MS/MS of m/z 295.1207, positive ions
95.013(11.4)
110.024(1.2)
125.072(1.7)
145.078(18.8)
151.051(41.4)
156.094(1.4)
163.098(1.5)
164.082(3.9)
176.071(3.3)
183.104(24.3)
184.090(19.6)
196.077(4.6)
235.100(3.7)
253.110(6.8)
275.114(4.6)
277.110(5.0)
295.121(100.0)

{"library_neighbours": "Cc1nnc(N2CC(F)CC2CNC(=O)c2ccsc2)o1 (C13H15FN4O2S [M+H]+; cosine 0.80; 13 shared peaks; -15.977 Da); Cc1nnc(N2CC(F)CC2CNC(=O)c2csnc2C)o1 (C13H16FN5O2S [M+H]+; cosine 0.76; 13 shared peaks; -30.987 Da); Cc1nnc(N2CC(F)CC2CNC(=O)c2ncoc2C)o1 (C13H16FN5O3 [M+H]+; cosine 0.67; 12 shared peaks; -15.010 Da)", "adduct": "[M+H]+", "neutral_mass": "294.1128", "candidate_formulas": "C13H15FN4O3 (+2.1 ppm), C8H19ClN8S (-2.6 ppm), C10H19ClF4N2O (+4.1 ppm), C10H19FN4O3S (-9.4 ppm); 31 CHNOPSFCl formulas within 10 ppm", "formula": "C13H15FN4O3", "fragments": "184.090 C8H11FN3O+; 183.104 C8H12FN4+; 151.051 C7H7N2O2+", "smiles": "Cc1nnc(N2CC(F)CC2CNC(=O)c2ccoc2)o1", "instrument": "Bruker timsTOF Pro 2", "collision_energy": "20 eV", "ccs": "165.0"}
